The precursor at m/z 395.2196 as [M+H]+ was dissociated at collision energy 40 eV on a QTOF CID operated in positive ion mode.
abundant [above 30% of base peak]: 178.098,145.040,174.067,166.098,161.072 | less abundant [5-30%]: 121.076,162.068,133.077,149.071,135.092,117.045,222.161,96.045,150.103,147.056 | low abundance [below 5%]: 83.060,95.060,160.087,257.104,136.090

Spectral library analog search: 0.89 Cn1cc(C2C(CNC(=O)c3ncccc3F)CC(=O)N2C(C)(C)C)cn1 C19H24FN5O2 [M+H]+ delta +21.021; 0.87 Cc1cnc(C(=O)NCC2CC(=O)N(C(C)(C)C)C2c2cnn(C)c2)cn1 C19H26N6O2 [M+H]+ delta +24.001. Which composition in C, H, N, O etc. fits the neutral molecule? C21H26N6O2. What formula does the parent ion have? C21H27N6O2+. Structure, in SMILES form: Cn1cc(C2C(CNC(=O)c3ccn4cncc4c3)CC(=O)N2C(C)(C)C)cn1.
